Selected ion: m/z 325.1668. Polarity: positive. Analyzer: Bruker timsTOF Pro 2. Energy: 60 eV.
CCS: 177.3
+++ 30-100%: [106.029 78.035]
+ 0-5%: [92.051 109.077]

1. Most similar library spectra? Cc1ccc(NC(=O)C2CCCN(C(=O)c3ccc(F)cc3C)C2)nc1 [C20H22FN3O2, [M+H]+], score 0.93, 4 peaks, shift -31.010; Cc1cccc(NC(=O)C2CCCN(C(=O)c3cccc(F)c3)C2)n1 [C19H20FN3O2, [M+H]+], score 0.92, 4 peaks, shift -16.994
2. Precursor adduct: [M+H]+
3. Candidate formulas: C16H25N2O3P (-2.3 ppm), C18H20N4O2 (+2.8 ppm), C10H24N6O4S (+4.8 ppm), C15H30ClO3P (-8.0 ppm); 33 CHNOPSFCl formulas within 10 ppm
4. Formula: C18H20N4O2
5. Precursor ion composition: C18H21N4O2+
6. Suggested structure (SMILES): Cc1cccnc1NC(=O)C1CCCCN1C(=O)c1cccnc1
7. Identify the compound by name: N-(3-methylpyridin-2-yl)-1-(pyridine-3-carbonyl)piperidine-2-carboxamide
